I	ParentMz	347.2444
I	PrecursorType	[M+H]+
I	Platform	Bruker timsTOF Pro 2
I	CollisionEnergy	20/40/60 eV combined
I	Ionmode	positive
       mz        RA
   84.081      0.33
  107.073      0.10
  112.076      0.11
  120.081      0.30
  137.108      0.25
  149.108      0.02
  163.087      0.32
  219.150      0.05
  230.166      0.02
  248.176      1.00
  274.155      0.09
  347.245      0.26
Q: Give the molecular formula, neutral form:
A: C19H30N4O2
Q: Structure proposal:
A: Cc1ccc(CCNC(=O)C2CCCN(C(=O)NCC(C)C)C2)cn1
Q: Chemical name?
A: N1-(2-methylpropyl)-N3-[2-(6-methylpyridin-3-yl)ethyl]piperidine-1,3-dicarboxamide
